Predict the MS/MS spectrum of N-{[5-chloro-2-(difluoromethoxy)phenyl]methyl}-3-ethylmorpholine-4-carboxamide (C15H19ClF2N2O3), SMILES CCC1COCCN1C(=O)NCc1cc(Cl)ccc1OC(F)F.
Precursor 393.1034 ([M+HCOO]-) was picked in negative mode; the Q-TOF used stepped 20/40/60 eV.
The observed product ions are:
166.006 (3, C8H5ClNO-), 182.002 (10, C8H5ClNO2-), 297.102 (100, C14H18ClN2O3-), 307.086 (3, C15H16ClN2O3-), 347.099 (73, C15H18ClF2N2O3-)
CCS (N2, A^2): 183.7
